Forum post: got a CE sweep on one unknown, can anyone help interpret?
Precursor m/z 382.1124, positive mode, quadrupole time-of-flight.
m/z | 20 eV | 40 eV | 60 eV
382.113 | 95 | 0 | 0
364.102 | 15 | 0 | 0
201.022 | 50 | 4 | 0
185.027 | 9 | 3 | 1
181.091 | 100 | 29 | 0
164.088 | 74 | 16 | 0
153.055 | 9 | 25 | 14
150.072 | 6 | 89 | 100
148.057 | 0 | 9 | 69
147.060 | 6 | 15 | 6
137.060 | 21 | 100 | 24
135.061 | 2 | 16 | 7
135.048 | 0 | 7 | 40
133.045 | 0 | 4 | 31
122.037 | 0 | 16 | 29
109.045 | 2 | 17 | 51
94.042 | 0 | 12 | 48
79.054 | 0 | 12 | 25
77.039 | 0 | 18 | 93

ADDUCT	[M+H]+
FRAGMENTS	364.102 C18H19FNO4S+, 164.088 C10H11FN+, 150.072 C9H9FN+, 148.057 C9H7FN+, 147.060 C10H8F+, 137.060 C8H9O2+, 135.061 C9H8F+, 133.045 C9H6F+
FORMULA	C18H20FNO5S
SMILES	COc1ccc(S(=O)(=O)N2CCOC(c3ccc(F)cc3)C2)cc1OC
